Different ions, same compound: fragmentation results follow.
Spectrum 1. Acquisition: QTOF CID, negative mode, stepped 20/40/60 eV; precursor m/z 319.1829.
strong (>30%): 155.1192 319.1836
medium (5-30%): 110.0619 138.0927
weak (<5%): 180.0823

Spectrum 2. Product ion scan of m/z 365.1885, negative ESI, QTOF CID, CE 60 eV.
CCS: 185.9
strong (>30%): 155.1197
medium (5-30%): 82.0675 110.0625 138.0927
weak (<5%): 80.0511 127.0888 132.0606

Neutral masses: 320.1902 from 319.1829 as [M-H]-, 320.1903 from 365.1885 as [M+HCOO]-.
- State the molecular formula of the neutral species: C18H25FN2O2
- What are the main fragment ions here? from the [M-H]- precursor, 155.1192 C8H15N2O-, 138.0927 C8H12NO-
- Enter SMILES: CCNC(=O)C1(NC(=O)CC(C)c2ccc(F)cc2)CCCC1
